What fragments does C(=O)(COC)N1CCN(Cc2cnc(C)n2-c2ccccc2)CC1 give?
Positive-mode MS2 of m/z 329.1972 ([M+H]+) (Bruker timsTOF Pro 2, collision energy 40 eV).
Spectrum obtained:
#|mz|int [%]|assignment
1|73.0381|3|
2|82.0668|15|C5H8N+
3|84.0831|3|C5H10N+
4|103.0557|16|
5|116.0706|35|C5H10NO2+
6|159.0921|100|C10H11N2+
7|171.0888|20|
8|171.0929|71|C11H11N2+
9|171.1134|42|C8H15N2O2+
10|172.1013|12|C11H12N2+
11|180.1464|3|
Ion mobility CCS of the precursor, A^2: 183.2
